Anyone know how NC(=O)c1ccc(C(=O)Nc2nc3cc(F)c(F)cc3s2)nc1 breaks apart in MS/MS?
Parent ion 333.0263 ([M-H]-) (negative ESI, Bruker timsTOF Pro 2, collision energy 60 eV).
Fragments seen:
strong (>30%): 183.991 [C7H2F2N2S-]
medium (5-30%): 185.983 163.985 [C7HFN2S-] 156.980 151.010 143.979 136.974
weak (<5%): 131.005
